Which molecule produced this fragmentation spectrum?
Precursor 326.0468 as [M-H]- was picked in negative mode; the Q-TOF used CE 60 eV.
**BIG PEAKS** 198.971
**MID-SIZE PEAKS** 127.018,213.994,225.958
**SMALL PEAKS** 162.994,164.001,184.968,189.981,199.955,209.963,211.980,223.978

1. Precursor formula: C14H14Cl2N3O2-
2. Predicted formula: C14H15Cl2N3O2
3. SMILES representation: c1(NC(=O)C2OCCC2C)nc2cc(Cl)c(Cl)cc2n1C
4. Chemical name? rac-(2R,3S)-N-(5,6-dichloro-1-methyl-1H-1,3-benzodiazol-2-yl)-3-methyloxolane-2-carboxamide
